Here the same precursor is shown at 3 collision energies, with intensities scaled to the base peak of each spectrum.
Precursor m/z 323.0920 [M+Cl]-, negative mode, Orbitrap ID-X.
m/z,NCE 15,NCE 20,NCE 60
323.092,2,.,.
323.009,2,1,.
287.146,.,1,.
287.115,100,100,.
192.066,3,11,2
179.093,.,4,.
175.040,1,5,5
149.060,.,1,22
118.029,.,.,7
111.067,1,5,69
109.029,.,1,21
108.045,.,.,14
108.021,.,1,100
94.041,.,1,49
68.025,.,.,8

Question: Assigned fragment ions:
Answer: 287.115 C14H15N4O3-; 192.066 C10H10NO3-; 111.067 C4H7N4-; 108.045 C6H6NO-; 94.041 C4H4N3-
Question: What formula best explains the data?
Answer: C14H16N4O3
Question: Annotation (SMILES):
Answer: CC(NC(=O)C1Oc2ccccc2OC1C)c1ncn[nH]1
